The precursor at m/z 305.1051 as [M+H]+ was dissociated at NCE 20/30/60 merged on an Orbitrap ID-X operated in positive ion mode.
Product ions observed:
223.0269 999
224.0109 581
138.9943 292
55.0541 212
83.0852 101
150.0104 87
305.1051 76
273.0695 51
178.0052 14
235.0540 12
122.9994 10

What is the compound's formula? C16H17ClN2O2. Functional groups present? amide; benzene ring; aryl chloride. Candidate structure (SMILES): O=C(NC1CCCCC1)c1cc(-c2ccccc2Cl)on1. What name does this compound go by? 5-(2-chlorophenyl)-N-cyclohexyl-3-isoxazolecarboxamide.
